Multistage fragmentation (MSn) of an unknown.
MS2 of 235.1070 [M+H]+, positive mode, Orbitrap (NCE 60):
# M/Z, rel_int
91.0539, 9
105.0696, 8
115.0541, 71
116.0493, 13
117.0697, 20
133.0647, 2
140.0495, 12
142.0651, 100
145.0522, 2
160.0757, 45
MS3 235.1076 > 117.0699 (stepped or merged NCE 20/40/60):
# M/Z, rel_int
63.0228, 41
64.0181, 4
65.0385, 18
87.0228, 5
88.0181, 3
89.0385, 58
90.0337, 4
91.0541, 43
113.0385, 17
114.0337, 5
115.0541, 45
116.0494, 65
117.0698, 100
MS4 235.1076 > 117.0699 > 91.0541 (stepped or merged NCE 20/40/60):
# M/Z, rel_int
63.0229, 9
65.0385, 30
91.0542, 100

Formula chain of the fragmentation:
C12H15N2O3+ -(C3H6N2O3)-> C9H9+ -(C2H2)-> C7H7+
{"formula": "C12H14N2O3", "smiles": "O=C(NCC(=O)O)N1CCc2ccccc2C1", "name": "2-[(1,2,3,4-tetrahydroisoquinoline-2-carbonyl)amino]acetic acid"}
